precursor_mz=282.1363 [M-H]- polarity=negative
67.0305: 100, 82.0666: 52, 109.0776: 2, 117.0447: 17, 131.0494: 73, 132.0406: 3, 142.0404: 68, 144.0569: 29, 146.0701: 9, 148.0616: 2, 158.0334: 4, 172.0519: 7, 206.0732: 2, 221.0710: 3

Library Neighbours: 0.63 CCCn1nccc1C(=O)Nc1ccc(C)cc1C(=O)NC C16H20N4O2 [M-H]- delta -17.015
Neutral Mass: 283.1433
Formula: C15H17N5O
Groups: amide; benzene ring; imidazole; pyrazole
Smiles: CCCn1nccc1C(=O)Nc1nc2ccccc2n1C
Instrument: Bruker timsTOF Pro 2
Collision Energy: 60 eV
Ccs: 169.7
